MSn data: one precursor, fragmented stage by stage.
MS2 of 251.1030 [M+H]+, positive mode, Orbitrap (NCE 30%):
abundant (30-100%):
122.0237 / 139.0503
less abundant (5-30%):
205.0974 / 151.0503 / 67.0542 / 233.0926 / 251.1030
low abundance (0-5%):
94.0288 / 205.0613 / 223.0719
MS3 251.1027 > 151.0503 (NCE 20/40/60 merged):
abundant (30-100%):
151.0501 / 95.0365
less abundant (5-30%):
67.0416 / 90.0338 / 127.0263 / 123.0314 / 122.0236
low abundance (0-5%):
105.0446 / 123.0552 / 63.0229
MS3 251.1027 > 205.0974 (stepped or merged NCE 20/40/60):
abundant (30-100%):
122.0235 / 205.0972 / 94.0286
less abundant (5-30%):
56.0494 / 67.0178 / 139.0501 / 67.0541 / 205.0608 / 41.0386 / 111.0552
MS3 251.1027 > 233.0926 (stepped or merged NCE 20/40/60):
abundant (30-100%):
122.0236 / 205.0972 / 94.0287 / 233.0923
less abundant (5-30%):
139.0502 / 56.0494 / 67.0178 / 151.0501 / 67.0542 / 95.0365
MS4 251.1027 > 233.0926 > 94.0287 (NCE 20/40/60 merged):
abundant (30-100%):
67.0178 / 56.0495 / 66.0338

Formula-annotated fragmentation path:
C12H15N2O4+ -(C5H8O2)-> C7H7N2O2+
C12H15N2O4+ -(CH2O2)-> C11H13N2O2+
C12H15N2O4+ -(H2O)-> C12H13N2O3+ -(C7H9NO2)-> C5H4NO+
Formula: C12H14N2O4
Smiles: O=C(NCC1(C(=O)O)CCC1)c1cc[nH]c(=O)c1
